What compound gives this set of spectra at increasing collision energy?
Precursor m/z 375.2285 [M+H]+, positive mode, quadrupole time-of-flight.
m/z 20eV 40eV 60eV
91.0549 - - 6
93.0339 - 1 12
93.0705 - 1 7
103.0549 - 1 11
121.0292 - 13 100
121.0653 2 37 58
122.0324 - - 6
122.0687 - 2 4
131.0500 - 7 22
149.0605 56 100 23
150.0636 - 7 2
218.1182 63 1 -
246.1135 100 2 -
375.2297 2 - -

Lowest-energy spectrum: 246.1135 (C14H16NO3+) on top. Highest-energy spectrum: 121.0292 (C7H5O2+) on top.
Fragments: 246.1135 C14H16NO3+; 218.1182 C13H16NO2+; 149.0605 C9H9O2+; 131.0500 C9H7O+; 121.0653 C8H9O+; 121.0292 C7H5O2+; 103.0549 C8H7+; 93.0339 C6H5O+
Formula: C21H30N2O4
Smiles: CCOc1ccccc1C(=O)N1CCCC1C(=O)N1CCCC(OC)CC1
Name: 1-[1-(2-ethoxybenzoyl)pyrrolidine-2-carbonyl]-4-methoxyazepane
